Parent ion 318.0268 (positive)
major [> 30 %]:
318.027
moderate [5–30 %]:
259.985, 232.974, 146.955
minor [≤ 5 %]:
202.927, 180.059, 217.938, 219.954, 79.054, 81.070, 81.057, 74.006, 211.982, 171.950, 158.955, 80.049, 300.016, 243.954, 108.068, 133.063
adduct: [M+H]+
neutral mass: 317.0197
formula: C11H16BrN3OS
precursor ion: C11H17BrN3OS+
fragments: 259.985 C8H11BrN3S+, 202.927 C5H4BrN2S+
smiles: CSc1ncc(Br)c(N2CC(C)OC(C)C2)n1
instrument: Orbitrap ID-X
collision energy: merged NCE 20/45/60
